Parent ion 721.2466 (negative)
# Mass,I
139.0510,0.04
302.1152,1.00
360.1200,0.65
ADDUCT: [2M-H]-
NEUTRAL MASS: 361.1274
FORMULA: C17H19N3O6
PRECURSOR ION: C34H37N6O12-
SMILES: N12CCN(C(=O)c3ccc(OCC(=O)O)cc3)CC1C(=O)N(CC)C2=O
INSTRUMENT: Bruker timsTOF Pro 2
COLLISION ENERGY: stepped 20/40/60 eV
CCS: 262.0
